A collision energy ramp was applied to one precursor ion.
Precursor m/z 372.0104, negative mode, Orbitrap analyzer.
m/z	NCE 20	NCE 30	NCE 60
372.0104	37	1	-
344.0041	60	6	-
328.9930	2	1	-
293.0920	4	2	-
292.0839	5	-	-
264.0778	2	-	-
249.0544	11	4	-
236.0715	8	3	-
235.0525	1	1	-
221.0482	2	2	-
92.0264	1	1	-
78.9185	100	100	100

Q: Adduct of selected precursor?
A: [M-H]-
Q: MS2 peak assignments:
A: 78.9185 Br-
Q: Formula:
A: C15H12BrN5O2
Q: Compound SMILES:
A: COc1ccc(Br)c(C(=O)Nc2cccc(-c3nn[nH]n3)c2)c1
